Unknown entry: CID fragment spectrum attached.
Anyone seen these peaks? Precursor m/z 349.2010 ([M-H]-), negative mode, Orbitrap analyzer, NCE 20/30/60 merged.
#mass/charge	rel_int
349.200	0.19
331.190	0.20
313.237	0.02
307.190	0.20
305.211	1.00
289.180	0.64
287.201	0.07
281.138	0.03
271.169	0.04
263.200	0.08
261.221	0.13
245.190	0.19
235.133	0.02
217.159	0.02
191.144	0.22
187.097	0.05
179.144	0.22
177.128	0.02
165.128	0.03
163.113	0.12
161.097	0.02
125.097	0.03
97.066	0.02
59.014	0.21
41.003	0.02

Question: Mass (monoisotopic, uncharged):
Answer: 350.2093
Question: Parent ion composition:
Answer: C20H29O5-
Question: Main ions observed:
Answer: 305.211 C19H29O3-; 289.180 C18H25O3-; 191.144 C13H19O-; 179.144 C12H19O-; 59.014 C2H3O2-
Question: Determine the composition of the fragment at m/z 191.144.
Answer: C13H19O-
Question: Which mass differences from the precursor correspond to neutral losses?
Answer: CO2 (carbon dioxide) to 305.211; C2H4O2 (acetic acid) to 289.180
Question: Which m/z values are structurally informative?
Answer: 59.014 = acetate or sugar cross-ring ion
Question: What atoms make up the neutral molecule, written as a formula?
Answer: C20H30O5
Question: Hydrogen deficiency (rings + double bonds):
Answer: 6
Question: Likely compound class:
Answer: Fatty Acyls / Eicosanoids
Question: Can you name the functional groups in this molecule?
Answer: carboxylic acid; ester; ketone; long alkyl chain
Question: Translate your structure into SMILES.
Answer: CCC=CCC1C(=O)C=CC1(CCCCCCCC(=O)O)OC(C)=O
